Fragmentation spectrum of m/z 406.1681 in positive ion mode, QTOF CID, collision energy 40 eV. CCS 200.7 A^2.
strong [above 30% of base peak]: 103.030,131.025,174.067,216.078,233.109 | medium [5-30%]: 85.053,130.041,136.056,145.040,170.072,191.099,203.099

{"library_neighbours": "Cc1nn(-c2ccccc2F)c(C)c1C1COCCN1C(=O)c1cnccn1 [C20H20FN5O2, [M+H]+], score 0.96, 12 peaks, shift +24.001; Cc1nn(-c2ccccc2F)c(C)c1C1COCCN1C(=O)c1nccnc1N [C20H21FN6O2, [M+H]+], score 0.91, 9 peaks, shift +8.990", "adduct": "[M+H]+", "formula": "C22H20FN5O2", "precursor_ion": "C22H21FN5O2+", "fragments": "233.109 C13H14FN2O+; 216.078 C11H10N3O2+; 103.030 C6H3N2+", "smiles": "Cc1nn(-c2ccccc2F)c(C)c1C1COCCN1C(=O)c1ccc(C#N)cn1", "name": "6-{3-[1-(2-fluorophenyl)-3,5-dimethyl-1H-pyrazol-4-yl]morpholine-4-carbonyl}pyridine-3-carbonitrile"}
